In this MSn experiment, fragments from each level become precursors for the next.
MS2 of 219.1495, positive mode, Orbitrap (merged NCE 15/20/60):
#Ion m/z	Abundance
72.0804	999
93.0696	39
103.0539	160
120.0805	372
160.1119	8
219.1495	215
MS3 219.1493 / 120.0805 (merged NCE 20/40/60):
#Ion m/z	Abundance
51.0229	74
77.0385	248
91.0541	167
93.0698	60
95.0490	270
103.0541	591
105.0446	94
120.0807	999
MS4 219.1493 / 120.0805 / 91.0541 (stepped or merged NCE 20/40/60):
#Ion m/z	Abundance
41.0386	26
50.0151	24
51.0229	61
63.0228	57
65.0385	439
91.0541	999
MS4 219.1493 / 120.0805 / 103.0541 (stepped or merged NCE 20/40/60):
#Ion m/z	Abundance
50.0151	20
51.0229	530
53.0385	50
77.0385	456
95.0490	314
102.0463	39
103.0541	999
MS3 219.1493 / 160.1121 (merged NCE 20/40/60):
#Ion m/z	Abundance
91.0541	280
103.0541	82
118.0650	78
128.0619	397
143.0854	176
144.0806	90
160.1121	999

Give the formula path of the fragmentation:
C13H19N2O+, minus C5H9NO gives C8H10N+, minus CH3N gives C7H7+
C13H19N2O+, minus C5H9NO gives C8H10N+, minus H3N gives C8H7+
C13H19N2O+, minus C2H5NO gives C11H14N+
adduct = [M+H]+
formula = C13H18N2O
smiles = CN1C(=O)C(Cc2ccccc2)NC1(C)C
